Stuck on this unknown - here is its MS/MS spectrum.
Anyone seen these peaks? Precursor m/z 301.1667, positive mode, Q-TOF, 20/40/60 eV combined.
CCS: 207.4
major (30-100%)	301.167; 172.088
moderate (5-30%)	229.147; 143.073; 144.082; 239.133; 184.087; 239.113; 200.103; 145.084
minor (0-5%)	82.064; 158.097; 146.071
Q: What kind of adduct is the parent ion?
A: [M+H]+
Q: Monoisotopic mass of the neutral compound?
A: 300.1586
Q: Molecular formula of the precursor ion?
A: C16H21N4O2+
Q: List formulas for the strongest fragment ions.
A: 229.147 C13H17N4+, 184.087 C11H10N3+, 172.088 C10H10N3+
Q: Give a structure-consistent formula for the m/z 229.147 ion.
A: C13H17N4+
Q: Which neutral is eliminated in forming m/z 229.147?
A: C3H4O2
Q: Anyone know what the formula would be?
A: C16H20N4O2
Q: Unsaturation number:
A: 9
Q: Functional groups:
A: amide, methoxy, pyridine, piperidine, pyrazole
Q: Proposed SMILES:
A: COCC(=O)N1CCC(c2cc(-c3ccncc3)[nH]n2)CC1
Q: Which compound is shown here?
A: 2-methoxy-1-{4-[5-(pyridin-4-yl)-1H-pyrazol-3-yl]piperidin-1-yl}ethan-1-one
